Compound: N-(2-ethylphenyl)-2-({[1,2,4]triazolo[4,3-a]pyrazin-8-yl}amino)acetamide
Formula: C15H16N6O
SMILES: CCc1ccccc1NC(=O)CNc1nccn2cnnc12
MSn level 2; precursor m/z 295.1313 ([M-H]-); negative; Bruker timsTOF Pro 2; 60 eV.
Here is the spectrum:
Large: 93.020
Medium: 119.037 [C5H3N4-],92.024,94.040,120.083 [C8H10N-],107.037
